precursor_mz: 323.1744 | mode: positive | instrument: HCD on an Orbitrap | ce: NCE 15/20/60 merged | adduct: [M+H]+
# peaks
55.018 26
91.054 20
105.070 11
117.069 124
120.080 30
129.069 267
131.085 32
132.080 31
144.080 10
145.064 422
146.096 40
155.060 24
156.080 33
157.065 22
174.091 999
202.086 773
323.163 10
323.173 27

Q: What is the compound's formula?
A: C20H22N2O2
Q: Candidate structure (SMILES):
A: Cc1ccc(NC(=O)CN2CC(c3ccccc3)CC2=O)cc1C
Q: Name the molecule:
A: N-(3,4-dimethylphenyl)-2-(2-oxo-4-phenyl-1-pyrrolidinyl)acetamide
